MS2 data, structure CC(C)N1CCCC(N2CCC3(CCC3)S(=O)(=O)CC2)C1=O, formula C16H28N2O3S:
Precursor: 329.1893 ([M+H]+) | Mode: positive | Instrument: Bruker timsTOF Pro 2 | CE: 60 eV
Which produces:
pic 125.072 / 1.00 (C6H9N2O+) | pic 167.119 / 0.89 (C9H15N2O+) | pic 126.092 / 0.82 (C7H12NO+) | pic 70.066 / 0.81 (C4H8N+) | pic 108.081 / 0.71 (C7H10N+) | pic 112.113 / 0.63 (C7H14N+) | pic 140.108 / 0.53 (C8H14NO+) | pic 134.097 / 0.49 (C9H12N+) | pic 242.122 / 0.46 (C12H20NO2S+) | pic 110.097 / 0.42 (C7H12N+) | pic 79.055 / 0.39 (C6H7+) | pic 98.061 / 0.39 (C5H8NO+) | pic 82.065 / 0.38 (C5H8N+) | pic 94.066 / 0.38 (C6H8N+) | pic 148.112 / 0.36 (C10H14N+) | pic 96.082 / 0.33 (C6H10N+) | pic 141.114 / 0.33 (C8H15NO+) | pic 124.076 / 0.33 (C7H10NO+) | pic 97.077 / 0.30 (C5H9N2+) | pic 81.070 / 0.28 (C6H9+)
